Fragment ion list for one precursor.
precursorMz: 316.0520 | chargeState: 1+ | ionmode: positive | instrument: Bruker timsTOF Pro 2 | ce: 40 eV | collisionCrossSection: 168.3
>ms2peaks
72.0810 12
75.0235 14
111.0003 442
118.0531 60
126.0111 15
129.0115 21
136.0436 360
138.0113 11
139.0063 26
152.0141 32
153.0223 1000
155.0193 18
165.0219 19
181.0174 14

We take [M+H]+, so the intact neutral weighs 316.0520 - 1.0073 = 315.0447 Da.
Elemental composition C12H14ClN3O3S (+0.9 ppm, RDBE 7), picked from 69 formulas within 10 ppm.
Fragment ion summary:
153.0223 C7H6ClN2+, loss of C5H9NO3S
152.0141 C10H2NO+, loss of C2H13ClN2O2S
136.0436 C4H10NO2S+, loss of C8H5ClN2O
118.0531 C7H6N2+, loss of C5H9ClNO3S
111.0003 C6H4Cl+, loss of C6H11N3O3S
Fragmentation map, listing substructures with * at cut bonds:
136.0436 *C(C)NS(=O)(=O)CC
111.0003 *c1cccc(Cl)c1
Our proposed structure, CCS(=O)(=O)NC(C)c1nc(-c2cccc(Cl)c2)no1, matches the formula C12H14ClN3O3S.
